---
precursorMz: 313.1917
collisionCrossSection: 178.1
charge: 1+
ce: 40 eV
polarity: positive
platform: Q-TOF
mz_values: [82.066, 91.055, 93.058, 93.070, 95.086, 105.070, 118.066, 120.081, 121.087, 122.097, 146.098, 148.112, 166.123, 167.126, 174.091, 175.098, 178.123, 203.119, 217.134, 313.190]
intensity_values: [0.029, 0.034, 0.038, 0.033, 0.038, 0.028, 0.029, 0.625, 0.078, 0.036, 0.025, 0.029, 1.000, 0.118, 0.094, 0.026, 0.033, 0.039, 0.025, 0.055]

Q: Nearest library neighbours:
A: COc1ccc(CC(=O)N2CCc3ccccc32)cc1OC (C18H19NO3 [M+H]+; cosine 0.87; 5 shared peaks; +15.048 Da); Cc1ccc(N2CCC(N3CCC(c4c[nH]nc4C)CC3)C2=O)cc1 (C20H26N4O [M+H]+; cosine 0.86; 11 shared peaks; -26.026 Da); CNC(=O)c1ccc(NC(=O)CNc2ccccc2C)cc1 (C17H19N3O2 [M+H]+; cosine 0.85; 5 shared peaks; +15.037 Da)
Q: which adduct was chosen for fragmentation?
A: [M+H]+
Q: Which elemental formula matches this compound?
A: C19H24N2O2
Q: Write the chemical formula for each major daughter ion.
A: 203.119 C12H15N2O+; 174.091 C11H12NO+; 166.123 C10H16NO+; 120.081 C8H10N+; 93.058 C6H7N+
Q: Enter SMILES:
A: Cc1ccc(N2CCC(N3CC4C5CCC(O5)C4C3)C2=O)cc1
